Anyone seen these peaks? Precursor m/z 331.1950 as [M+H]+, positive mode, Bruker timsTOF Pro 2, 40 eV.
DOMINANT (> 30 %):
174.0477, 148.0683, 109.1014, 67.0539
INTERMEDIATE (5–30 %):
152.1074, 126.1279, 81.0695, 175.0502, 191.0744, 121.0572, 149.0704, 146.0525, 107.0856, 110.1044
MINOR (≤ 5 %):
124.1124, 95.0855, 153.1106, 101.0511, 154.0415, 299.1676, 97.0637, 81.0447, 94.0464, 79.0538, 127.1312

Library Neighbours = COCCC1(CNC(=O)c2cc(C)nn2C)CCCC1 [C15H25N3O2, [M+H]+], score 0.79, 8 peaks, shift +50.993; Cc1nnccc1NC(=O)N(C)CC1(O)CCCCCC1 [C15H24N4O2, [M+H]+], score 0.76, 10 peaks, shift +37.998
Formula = C15H24F2N4O2
Fragments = 191.0744 C6H9F2N4O+; 174.0477 C6H6F2N3O+; 152.1074 C9H14NO+; 148.0683 C5H8F2N3+; 126.1279 C8H16N+; 109.1014 C8H13+; 81.0695 C6H9+; 67.0539 C5H7+
Name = 1-[1-(2,2-difluoroethyl)-1H-pyrazol-4-yl]-3-{[1-(2-methoxyethyl)cyclopentyl]methyl}urea
Smiles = COCCC1(CNC(=O)Nc2cnn(CC(F)F)c2)CCCC1
